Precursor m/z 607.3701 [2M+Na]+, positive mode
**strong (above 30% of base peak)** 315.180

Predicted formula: C15H24N4O2. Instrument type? Bruker timsTOF Pro 2. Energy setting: 20/40/60 eV combined. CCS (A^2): 272.0.
